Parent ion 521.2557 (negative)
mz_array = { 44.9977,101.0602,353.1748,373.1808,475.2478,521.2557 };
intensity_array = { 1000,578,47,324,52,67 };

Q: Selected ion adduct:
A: [M+HCOO]-
Q: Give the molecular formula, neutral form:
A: C27H37FO6
Q: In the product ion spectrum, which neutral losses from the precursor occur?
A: CH2O2 (formic acid from the adduct) to 475.2478
Q: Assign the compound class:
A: Steroids and steroid derivatives / Hydroxysteroids
Q: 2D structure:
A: CCCCC(=O)OC1(C(=O)CO)C(C)CC2C3CCC4=CC(=O)C=CC4(C)C3(F)C(O)CC21C
Q: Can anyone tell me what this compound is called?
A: Betamethasone valerate
Q: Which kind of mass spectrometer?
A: Orbitrap ID-X
Q: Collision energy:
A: NCE 20
